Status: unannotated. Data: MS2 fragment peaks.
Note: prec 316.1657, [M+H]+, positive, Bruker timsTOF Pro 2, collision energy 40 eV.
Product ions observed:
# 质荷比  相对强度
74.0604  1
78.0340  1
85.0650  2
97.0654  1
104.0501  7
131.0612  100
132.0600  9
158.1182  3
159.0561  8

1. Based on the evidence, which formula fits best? C17H21N3O3
2. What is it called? 1-[2-(oxolan-2-yl)morpholin-4-yl]-2-{pyrazolo[1,5-a]pyridin-3-yl}ethan-1-one
3. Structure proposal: O=C(Cc1cnn2ccccc12)N1CCOC(C2CCCO2)C1
